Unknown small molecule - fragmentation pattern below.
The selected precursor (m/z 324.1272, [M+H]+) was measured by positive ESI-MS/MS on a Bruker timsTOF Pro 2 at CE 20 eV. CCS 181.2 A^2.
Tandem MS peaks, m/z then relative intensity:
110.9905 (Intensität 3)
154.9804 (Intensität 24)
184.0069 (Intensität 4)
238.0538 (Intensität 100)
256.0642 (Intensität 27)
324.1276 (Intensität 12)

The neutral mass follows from [M+H]+ as 324.1272 - 1.0073 = 323.1199 Da.
44 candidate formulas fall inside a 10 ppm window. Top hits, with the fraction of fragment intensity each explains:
C16H21NO4S +2.5 ppm, 100%
C14H23F2NOS2 +3.1 ppm, 100%
C11H22ClN5O2S +5.1 ppm, 100%
C13H19F2NO6 +5.8 ppm, 100%
In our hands C16H21NO4S and C13H19F2NO6 covered the product ions equally; we went with C16H21NO4S (+2.5 ppm, RDBE 7).
Major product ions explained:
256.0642 C11H14NO4S+, loss of C5H8
238.0538 C11H12NO3S+, loss of C5H10O
184.0069 C7H6NO3S+, loss of C9H16O
154.9804 C6H3O3S+, loss of C10H19NO
Portions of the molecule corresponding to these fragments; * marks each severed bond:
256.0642 *OC1CCN(C(=O)c2ccc(C(=O)O)s2)CC1
238.0538 *C1CCN(C(=O)c2ccc(C(=O)O)s2)CC1
154.9804 *C(=O)c1ccc(C(=O)O)s1
Formula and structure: C16H21NO4S; O=C(O)c1ccc(C(=O)N2CCC(OC3CCCC3)CC2)s1
